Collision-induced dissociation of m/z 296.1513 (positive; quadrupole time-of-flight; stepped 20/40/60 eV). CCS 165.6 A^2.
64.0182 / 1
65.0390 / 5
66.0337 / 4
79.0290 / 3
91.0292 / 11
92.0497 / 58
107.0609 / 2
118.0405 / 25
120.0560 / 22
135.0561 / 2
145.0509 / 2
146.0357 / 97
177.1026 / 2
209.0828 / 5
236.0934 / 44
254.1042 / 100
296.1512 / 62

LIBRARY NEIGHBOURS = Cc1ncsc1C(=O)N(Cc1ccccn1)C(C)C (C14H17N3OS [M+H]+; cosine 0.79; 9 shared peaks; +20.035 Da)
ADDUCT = [M+H]+
NEUTRAL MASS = 295.1433
FORMULA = C16H17N5O
PRECURSOR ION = C16H18N5O+
FRAGMENTS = 254.1042 C13H12N5O+; 146.0357 C7H4N3O+; 92.0497 C6H6N+
SMILES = CC(C)N(Cc1ccccn1)C(=O)c1cn2cccnc2n1
